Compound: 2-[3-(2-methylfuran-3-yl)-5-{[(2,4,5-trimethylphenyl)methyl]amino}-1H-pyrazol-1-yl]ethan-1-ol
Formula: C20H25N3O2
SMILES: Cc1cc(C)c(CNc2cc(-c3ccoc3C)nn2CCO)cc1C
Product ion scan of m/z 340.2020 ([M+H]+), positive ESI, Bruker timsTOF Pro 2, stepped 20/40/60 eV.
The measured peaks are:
**LARGE, above 30% of base peak** 133.1018; 340.2038
**MEDIUM, 5-30%** 105.0704; 208.1086; 91.0547
**SMALL, below 5%** 117.0704; 118.0777; 115.0547; 131.0861; 77.0391
CCS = 190.5
